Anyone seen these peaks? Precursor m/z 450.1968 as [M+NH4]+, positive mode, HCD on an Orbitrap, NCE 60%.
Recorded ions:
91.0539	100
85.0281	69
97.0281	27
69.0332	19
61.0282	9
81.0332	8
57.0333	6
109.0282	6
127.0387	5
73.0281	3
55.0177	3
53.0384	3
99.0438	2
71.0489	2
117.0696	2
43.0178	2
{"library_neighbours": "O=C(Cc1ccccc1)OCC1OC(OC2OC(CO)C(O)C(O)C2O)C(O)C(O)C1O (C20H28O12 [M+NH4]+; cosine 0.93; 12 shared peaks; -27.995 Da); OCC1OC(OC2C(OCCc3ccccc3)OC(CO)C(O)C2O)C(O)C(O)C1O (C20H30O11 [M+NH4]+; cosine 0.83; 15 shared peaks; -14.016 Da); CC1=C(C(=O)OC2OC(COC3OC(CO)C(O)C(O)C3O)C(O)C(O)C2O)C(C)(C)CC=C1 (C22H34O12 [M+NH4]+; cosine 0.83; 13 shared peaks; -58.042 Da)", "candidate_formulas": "C19H27F3N4S2 (+0.1 ppm), C19H28O11 (-0.4 ppm), C16H32Cl2FN4O2P (+1.3 ppm), C22H26FN2O4P (+3.6 ppm), C26H22F2N2O2 (-4.5 ppm); 92 CHNOPSFCl formulas within 5 ppm", "formula": "C19H28O11", "fragments": "97.0281 C5H5O2+; 91.0539 C7H7+; 85.0281 C4H5O2+; 69.0332 C4H5O+; 61.0282 C2H5O2+", "diagnostic_ions": "91.0539 = benzyl/tropylium", "class": "Carbohydrates and carbohydrate conjugates", "smiles": "OCC1OC(OCC2OC(OCc3ccccc3)C(O)C(O)C2O)C(O)C(O)C1O", "name": "Benzyl gentiobioside", "main_family": "Rosaceae"}
